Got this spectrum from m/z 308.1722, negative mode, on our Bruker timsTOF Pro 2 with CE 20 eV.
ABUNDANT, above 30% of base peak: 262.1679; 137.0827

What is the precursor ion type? [M+HCOO]-. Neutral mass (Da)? 263.1746. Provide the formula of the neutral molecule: C13H21N5O. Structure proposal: CC(NC(=O)Nc1cnc(N(C)C)nc1)C1CCC1.
